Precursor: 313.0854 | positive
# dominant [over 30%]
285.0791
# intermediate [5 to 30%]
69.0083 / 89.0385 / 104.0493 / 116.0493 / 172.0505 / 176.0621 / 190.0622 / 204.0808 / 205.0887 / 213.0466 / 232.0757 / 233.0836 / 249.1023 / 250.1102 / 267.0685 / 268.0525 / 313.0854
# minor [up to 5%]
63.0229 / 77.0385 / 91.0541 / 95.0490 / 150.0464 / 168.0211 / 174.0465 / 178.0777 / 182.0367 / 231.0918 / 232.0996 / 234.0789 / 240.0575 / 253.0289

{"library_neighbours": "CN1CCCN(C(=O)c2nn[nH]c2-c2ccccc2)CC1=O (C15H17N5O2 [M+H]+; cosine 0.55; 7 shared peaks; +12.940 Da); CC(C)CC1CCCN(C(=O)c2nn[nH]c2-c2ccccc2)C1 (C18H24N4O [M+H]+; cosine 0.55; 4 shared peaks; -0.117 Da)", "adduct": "[M+H]+", "neutral_mass": "312.0778", "formula": "C16H13ClN4O", "groups": "amide, benzene ring, aryl chloride", "smiles": "Cc1ccc(NC(=O)c2n[nH]nc2-c2ccccc2)cc1Cl", "instrument": "Orbitrap ID-X, MSn scans merged into one pseudo-MS2", "collision_energy": "stepped or merged NCE 15/20/40/60"}
